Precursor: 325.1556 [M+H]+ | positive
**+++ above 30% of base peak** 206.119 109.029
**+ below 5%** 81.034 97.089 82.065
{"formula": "C19H20N2O3", "smiles": "N#Cc1cccc(OCc2ccoc2C(=O)N2CCCCCC2)c1", "instrument": "Bruker timsTOF Pro 2", "collision_energy": "20/40/60 eV combined", "ccs": "182.1"}
